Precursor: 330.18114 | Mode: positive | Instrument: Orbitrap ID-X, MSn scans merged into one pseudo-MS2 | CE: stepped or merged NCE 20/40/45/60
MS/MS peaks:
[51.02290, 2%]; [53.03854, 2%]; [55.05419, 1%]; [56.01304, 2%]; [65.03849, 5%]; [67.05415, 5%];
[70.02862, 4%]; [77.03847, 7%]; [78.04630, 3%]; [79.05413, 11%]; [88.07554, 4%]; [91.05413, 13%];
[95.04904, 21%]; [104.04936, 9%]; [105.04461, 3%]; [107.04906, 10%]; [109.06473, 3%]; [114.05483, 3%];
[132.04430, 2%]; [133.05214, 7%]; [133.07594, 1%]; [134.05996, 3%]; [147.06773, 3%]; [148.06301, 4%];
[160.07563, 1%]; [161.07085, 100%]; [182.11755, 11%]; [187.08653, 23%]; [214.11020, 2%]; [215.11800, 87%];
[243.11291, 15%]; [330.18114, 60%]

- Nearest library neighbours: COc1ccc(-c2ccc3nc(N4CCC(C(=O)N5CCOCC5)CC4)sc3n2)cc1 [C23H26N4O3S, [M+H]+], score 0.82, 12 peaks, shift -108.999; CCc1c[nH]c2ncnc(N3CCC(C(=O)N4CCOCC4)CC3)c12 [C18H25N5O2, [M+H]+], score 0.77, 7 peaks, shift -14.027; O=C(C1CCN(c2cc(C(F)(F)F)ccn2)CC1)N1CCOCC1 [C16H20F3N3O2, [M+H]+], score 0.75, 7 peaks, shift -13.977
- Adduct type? [M+H]+
- What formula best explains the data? C18H23N3O3
- What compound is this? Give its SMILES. N1(C(=O)C2CCN(c3nc4cc(C)ccc4o3)CC2)CCOCC1
